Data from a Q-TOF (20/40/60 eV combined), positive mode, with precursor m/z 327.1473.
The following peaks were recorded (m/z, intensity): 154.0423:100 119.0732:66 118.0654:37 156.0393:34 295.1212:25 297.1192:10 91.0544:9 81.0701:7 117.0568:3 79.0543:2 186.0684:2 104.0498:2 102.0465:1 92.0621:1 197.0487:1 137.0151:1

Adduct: [M+H]+
Formula: C16H23ClN2O3
Smiles: c1cc(Cl)ccc1C(CNC(=O)NC1CCC(O)CC1)OC
Name: 1-[2-(4-chlorophenyl)-2-methoxyethyl]-3-(4-hydroxycyclohexyl)urea
